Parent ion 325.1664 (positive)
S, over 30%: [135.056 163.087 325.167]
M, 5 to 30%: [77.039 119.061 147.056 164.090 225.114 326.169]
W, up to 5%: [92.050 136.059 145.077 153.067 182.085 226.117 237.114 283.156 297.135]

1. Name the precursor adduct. [M+H]+
2. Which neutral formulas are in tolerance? C18H20N4O2 (+1.5 ppm), C10H24N6O4S (+3.5 ppm), C16H19F3N4 (+9.1 ppm); 35 CHNOPSFCl formulas within 10 ppm
3. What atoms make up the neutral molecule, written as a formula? C18H20N4O2
4. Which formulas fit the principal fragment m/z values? 225.114 C13H13N4+; 163.087 C9H11N2O+; 147.056 C8H7N2O+; 135.056 C7H7N2O+; 77.039 C6H5+
5. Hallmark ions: 77.039 = phenyl
6. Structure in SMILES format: CCn1nc(C2CC2)cc1C(=O)N1CCC(=O)Nc2ccccc21
7. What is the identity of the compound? 5-(3-cyclopropyl-1-ethyl-1H-pyrazole-5-carbonyl)-2,3,4,5-tetrahydro-1H-1,5-benzodiazepin-2-one
8. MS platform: Bruker timsTOF Pro 2
9. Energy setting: 20/40/60 eV combined
10. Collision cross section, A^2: 177.3
